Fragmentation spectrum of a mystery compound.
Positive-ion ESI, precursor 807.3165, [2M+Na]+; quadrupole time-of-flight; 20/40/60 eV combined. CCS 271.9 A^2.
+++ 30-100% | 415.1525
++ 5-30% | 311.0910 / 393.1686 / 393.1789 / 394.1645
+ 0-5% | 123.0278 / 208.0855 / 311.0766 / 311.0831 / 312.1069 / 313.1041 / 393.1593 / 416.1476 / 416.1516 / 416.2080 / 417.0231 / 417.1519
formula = C16H28N2O7S
smiles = CS(=O)(=O)N(CC(=O)O)CC1CN(C(=O)COC2CCCCC2)CCO1
